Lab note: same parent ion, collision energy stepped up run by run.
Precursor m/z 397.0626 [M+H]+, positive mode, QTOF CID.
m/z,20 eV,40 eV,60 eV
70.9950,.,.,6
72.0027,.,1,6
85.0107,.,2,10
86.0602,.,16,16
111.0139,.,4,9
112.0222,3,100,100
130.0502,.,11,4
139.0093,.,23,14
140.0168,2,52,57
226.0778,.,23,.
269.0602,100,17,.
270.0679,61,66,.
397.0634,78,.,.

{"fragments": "140.0168 C6H6NOS+; 130.0502 C5H8NO3+; 112.0222 C5H6NS+; 86.0602 C4H8NO+", "formula": "C17H17ClN2O5S", "smiles": "Cc1nc(COc2ccc(Cl)cc2)sc1C(=O)N1CCOCC1C(=O)O"}
